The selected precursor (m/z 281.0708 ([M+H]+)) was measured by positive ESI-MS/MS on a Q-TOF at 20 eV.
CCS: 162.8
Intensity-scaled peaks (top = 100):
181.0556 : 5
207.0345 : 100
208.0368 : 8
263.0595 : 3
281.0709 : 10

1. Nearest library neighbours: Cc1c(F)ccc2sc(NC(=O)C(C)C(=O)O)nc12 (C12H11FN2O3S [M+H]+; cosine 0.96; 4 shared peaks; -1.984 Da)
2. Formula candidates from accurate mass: C9H6F2N8O (+0.9 ppm), C6H15F3N4OS2 (-1.5 ppm), C11H12N4O3S (+1.8 ppm), C7H11F2N6O2P (-5.0 ppm), C5H15Cl2FN6O2 (+6.3 ppm); 42 CHNOPSFCl formulas within 10 ppm
3. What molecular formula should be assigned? C11H12N4O3S
4. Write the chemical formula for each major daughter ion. 263.0595 C11H11N4O2S+; 207.0345 C8H7N4OS+; 181.0556 C7H9N4S+
5. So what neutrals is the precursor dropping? H2O (water) to 263.0595
6. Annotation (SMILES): C(=O)(Nc1nc(-c2cnn(C)c2)cs1)C(C)C(=O)O
7. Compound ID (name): 2-methyl-2-{[4-(1-methyl-1H-pyrazol-4-yl)-1,3-thiazol-2-yl]carbamoyl}acetic acid
